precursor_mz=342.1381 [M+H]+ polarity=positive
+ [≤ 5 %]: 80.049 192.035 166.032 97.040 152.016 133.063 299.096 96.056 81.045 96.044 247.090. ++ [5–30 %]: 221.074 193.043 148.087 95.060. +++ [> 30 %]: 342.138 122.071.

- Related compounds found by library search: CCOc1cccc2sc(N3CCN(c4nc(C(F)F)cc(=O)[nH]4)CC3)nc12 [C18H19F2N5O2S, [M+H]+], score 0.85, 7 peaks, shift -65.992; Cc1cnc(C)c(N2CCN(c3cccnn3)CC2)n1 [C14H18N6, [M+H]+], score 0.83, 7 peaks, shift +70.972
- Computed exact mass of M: 341.1310
- Candidate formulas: C17H19N5OS (-0.6 ppm), C11H18F3N5O4 (-0.8 ppm), C9H21ClFN9S (-1.5 ppm), C11H21ClF5N3O (+4.4 ppm), C12H14F3N9 (-4.7 ppm); 27 CHNOPSFCl formulas within 5 ppm
- Based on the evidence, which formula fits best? C17H19N5OS
- Major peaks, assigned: 221.074 C11H13N2OS+, 193.043 C9H9N2OS+, 122.071 C6H8N3+
- Propose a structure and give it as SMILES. CCOc1ccc2nc(N3CCN(c4ncccn4)CC3)sc2c1
- Which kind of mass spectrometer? Orbitrap ID-X
- Which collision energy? stepped or merged NCE 20/45/60
